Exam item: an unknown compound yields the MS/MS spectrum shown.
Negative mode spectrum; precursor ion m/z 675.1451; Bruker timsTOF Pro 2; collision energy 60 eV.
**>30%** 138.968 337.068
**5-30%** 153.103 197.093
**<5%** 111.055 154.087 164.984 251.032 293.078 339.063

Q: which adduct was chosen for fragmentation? [2M-H]-. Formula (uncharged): C15H18N2O3S2. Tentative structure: s1c(C(=O)N2CCN(CCCC(=O)O)CC2)cc2sccc12. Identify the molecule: 4-(4-{thieno[3,2-b]thiophene-2-carbonyl}piperazin-1-yl)butanoic acid.
